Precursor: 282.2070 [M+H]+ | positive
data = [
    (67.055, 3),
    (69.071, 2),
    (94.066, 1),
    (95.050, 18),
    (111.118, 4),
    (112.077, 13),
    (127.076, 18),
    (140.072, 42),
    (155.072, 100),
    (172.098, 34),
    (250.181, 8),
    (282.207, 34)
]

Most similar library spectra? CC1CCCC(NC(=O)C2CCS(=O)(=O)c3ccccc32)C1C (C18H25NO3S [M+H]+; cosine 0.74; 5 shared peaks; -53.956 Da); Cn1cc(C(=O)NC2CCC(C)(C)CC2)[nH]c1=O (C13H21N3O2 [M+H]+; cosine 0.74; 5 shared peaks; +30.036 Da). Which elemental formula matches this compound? C16H27NO3. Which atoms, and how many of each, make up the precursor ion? C16H28NO3+. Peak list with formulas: 172.098 C8H14NO3+; 155.072 C8H11O3+; 140.072 C7H10NO2+; 127.076 C7H11O2+; 95.050 C6H7O+. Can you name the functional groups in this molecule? ester, amide, methoxy. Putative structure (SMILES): COC(=O)C1CCC(C(=O)NC2(C)CCC(C)CC2)C1. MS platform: Bruker timsTOF Pro 2. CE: stepped 20/40/60 eV. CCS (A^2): 169.7.
